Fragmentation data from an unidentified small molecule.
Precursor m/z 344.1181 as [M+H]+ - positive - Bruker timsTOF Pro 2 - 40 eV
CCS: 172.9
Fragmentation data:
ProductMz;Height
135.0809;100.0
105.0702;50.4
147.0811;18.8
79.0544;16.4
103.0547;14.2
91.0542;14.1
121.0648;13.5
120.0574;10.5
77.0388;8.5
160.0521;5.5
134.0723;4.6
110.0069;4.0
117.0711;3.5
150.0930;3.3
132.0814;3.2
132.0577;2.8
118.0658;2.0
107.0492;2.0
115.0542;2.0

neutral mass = 343.1103
precursor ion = C16H18N5O2S+
fragments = 147.0811 C10H11O+, 135.0809 C9H11O+, 121.0648 C8H9O+, 105.0702 C8H9+, 103.0547 C8H7+, 91.0542 C7H7+, 79.0544 C6H7+, 77.0388 C6H5+
diagnostic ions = 121.0648 = methoxybenzyl; 91.0542 = benzyl/tropylium; 77.0388 = phenyl
formula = C16H17N5O2S
rdbe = 11
groups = amide, methoxy, benzene ring, thiophene
smiles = COc1ccc(CCNC(=O)Cn2nnc(-c3cccs3)n2)cc1
